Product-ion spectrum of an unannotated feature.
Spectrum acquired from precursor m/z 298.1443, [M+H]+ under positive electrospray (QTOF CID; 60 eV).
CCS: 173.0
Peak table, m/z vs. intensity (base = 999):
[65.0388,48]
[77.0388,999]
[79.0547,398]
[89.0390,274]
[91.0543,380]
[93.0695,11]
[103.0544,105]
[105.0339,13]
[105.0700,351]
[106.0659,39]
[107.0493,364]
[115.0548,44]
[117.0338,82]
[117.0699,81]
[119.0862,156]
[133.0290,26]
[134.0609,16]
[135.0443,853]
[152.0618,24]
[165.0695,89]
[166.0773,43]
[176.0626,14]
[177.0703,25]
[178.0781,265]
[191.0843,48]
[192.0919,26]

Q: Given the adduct [M+H]+, what is the neutral mass? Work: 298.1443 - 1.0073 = 297.1370 Da.
My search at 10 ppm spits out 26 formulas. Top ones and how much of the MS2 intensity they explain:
C11H19N7OS -0.5 ppm, 100%
C18H19NO3 +1.8 ppm, 100%
C12H20N5O2P +5.3 ppm, 100%
C11H16FN7O2 +7.0 ppm, 100%
Tie-break: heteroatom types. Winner C18H19NO3 (+1.8 ppm, RDBE 10); runner-up C11H19N7OS needs more element kinds.
Breaking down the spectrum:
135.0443 C8H7O2+, loss of C10H13NO
107.0493 C7H7O+, loss of C11H13NO2
105.0700 C8H9+, loss of C10H11NO3
91.0543 C7H7+, loss of C11H13NO3; benzyl/tropylium
89.0390 C7H5+, loss of C11H15NO3
79.0547 C6H7+, loss of C12H13NO3
77.0388 C6H5+, loss of C12H15NO3; phenyl
Result: 3-{[3-(3-methylphenyl)propanamido]methyl}benzoic acid | C18H19NO3 | Cc1cccc(CCC(=O)NCc2cccc(C(=O)O)c2)c1
